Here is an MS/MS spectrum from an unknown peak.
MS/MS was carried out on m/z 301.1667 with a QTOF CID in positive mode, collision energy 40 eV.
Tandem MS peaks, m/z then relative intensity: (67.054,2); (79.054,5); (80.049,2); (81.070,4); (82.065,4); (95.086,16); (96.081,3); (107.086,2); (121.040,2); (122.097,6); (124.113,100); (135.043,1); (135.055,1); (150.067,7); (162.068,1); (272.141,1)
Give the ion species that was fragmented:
[M+H]+
So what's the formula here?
C16H20N4O2
Can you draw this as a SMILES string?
COc1cnccc1-c1noc(C23CCCCC2NCC3)n1
